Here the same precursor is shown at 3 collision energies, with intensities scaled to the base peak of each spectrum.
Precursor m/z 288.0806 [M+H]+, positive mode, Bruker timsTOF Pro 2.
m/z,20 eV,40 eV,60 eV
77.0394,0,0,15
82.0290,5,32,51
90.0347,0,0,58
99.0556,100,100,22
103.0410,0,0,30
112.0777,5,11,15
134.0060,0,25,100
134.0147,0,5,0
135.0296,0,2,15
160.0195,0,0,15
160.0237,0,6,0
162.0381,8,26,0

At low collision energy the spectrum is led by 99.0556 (C4H7N2O+); at high energy, 134.0060 (C7H4NS+) takes over.
What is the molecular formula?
C14H13N3O2S
SMILES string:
Cc1cc(NC(=O)C(C)Sc2ccc(C#N)cc2)on1
